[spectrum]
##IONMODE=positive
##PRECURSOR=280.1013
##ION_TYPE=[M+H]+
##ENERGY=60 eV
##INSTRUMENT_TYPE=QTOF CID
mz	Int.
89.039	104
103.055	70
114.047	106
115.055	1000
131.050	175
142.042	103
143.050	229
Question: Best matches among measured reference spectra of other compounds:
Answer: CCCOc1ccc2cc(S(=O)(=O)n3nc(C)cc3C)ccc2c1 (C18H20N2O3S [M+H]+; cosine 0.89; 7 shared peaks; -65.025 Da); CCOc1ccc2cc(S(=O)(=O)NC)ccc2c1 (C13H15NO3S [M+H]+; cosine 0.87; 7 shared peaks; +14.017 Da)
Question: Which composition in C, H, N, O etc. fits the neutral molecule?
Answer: C14H17NO3S
Question: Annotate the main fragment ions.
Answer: 143.050 C10H7O+; 115.055 C9H7+; 114.047 C9H6+
Question: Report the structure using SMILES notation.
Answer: CCOc1ccc2cc(S(=O)(=O)N(C)C)ccc2c1
